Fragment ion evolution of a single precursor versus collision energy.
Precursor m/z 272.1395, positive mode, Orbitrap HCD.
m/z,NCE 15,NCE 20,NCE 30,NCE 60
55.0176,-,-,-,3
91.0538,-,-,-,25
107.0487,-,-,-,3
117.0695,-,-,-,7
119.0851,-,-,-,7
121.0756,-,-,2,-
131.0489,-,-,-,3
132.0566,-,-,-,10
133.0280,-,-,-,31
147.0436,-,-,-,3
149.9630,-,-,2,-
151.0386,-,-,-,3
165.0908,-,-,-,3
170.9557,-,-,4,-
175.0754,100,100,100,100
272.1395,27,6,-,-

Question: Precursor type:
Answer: [M+H]+
Question: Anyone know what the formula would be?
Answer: C15H17N3O2
Question: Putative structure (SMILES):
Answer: CC1(C)COc2ccc(C(=O)NCc3ccn[nH]3)cc21
